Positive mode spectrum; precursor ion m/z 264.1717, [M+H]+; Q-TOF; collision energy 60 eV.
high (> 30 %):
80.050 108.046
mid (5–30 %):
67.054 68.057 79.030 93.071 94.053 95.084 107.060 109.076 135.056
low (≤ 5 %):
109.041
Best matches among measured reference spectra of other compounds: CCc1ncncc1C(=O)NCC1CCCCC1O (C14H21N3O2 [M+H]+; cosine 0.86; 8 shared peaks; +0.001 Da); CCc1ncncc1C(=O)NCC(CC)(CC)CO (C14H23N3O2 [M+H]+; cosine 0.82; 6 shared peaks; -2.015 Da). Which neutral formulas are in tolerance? C7H21N9S (+1.4 ppm), C14H21N3O2 (+4.0 ppm), C7H18FN9O (+9.8 ppm); 9 CHNOPSFCl formulas within 10 ppm. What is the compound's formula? C14H21N3O2. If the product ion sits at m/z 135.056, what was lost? C7H15NO. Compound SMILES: CCc1ncncc1C(=O)NC1CCC(CO)CC1.
